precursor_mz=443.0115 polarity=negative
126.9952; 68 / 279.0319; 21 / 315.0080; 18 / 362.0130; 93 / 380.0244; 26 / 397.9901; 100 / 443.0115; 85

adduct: [M-H]-
formula: C22H15Cl3N2O2
groups: amide, phenol, nitrile, benzene ring, aryl chloride
smiles: c1(C(=O)Nc2cc(Cl)c(C(C#N)c3ccc(Cl)cc3)cc2C)cc(Cl)ccc1O
name: ZT-1a
instrument: Orbitrap ID-X
collision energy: NCE 45%
